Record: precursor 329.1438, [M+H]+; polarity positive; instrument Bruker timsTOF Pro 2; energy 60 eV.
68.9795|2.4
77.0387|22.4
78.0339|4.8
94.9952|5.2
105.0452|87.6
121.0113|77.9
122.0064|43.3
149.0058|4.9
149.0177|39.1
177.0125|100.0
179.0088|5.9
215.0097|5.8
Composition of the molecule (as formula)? C17H20N4OS. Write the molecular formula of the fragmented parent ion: C17H21N4OS+. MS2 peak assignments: 177.0125 C8H5N2OS+, 149.0177 C7H5N2S+, 149.0058 C8H5OS+, 122.0064 C6H4NS+, 94.9952 C5H3S+, 78.0339 C5H4N+, 77.0387 C6H5+. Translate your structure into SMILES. C#CC(C)(C)N1CCN(C(=O)c2ccc(-c3cc[nH]n3)s2)CC1.
